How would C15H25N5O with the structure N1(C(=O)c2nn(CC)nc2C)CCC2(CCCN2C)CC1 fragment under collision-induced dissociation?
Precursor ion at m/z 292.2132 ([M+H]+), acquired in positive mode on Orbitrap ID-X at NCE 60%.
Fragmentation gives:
#1 [44.049, 8%]
#2 [67.054, 5%]
#3 [79.054, 26%]
#4 [91.054, 5%]
#5 [110.035, 16%]
#6 [138.066, 100%]
